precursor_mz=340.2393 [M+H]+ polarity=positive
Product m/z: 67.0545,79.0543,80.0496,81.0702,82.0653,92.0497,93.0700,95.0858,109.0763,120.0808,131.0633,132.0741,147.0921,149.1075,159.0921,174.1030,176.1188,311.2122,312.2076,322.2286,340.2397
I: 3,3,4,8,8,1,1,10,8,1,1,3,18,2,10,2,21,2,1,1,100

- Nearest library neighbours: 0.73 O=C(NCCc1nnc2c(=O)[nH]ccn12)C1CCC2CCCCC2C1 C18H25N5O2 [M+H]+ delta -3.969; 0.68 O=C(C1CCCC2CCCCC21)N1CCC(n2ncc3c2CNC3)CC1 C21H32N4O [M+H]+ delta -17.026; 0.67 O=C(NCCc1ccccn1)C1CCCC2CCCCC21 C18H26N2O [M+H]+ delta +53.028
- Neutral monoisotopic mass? 339.2311
- Formula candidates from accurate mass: C18H30FN3O2 (-0.5 ppm), C21H29N3O (+2.8 ppm), C16H35FNO3P (-5.4 ppm), C14H26FN9 (+7.4 ppm); 17 CHNOPSFCl formulas within 10 ppm
- What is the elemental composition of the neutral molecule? C21H29N3O
- Canonical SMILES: O=C(C1CCC(C2CCC2)CC1)N1CCc2nc(C3CC3)ncc2C1
- Which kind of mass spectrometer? Bruker timsTOF Pro 2
- CE: stepped 20/40/60 eV
- CCS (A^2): 199.0
